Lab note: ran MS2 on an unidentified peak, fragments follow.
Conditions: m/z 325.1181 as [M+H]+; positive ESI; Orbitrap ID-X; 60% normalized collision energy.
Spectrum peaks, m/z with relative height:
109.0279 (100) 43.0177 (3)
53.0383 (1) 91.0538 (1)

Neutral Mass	324.1110
Precursor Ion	C18H17N2O4+
Fragments	109.0279 C6H5O2+
Formula	C18H16N2O4
Smiles	Cc1occc1C(=O)NNC(=O)COc1ccc2ccccc2c1
